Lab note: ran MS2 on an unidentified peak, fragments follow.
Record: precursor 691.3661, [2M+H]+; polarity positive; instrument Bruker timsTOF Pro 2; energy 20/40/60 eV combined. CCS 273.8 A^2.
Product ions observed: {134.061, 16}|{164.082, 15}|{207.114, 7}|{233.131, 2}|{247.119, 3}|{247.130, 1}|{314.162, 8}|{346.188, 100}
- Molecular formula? C17H23N5O3
- Can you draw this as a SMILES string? CCc1cncc(C(=O)N2CC(OC)CC2c2n[nH]c(=O)n2CC)c1
